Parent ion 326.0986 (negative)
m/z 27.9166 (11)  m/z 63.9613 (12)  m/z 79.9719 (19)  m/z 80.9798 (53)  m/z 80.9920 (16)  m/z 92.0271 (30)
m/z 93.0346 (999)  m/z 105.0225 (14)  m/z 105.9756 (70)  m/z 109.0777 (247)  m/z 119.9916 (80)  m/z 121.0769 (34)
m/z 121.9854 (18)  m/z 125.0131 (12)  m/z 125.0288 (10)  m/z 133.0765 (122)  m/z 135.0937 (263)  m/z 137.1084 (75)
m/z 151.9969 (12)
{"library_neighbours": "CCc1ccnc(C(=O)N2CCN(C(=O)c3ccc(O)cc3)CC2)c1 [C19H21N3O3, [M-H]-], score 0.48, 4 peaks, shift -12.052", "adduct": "[M-H]-", "formula": "C14H18FN3O3S", "fragments": "137.1084 C8H13N2-; 121.0769 C7H9N2-; 93.0346 C6H5O-", "smiles": "c1(CC)nn(C)c(CC)c1S(=O)(=O)Nc1cc(F)ccc1O", "name": "3,5-diethyl-N-(5-fluoro-2-hydroxyphenyl)-1-methyl-1H-pyrazole-4-sulfonamide", "instrument": "Bruker timsTOF Pro 2", "collision_energy": "60 eV", "ccs": "169.6"}
